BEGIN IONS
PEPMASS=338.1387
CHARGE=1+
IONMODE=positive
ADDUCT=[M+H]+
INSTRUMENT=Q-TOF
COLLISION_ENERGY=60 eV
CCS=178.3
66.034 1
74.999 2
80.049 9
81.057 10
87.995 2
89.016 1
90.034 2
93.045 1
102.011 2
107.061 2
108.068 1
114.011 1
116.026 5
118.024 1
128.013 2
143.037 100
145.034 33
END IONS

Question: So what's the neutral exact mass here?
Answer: 337.1306
Question: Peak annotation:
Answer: 143.037 C6H8ClN2+; 81.057 C5H7N+; 80.049 C5H6N+
Question: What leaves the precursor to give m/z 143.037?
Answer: C9H13N3O2
Question: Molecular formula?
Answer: C15H20ClN5O2
Question: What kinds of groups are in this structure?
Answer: tertiary amine, pyrrolidine, pyrazole, aryl chloride
Question: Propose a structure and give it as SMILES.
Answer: Cc1nnc(C23COCC2CN(Cc2nn(C)c(C)c2Cl)C3)o1
